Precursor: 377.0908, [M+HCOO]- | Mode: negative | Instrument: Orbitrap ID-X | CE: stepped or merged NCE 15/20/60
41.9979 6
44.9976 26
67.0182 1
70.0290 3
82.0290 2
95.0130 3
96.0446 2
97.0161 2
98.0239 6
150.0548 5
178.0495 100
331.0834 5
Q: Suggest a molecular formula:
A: C17H17ClN2O3
Q: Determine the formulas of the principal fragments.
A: 41.9979 CNO-
Q: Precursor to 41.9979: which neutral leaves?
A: C17H18ClNO4
Q: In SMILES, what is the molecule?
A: Cc1ccc(N2CC(C(=O)NCc3ccco3)CC2=O)cc1Cl
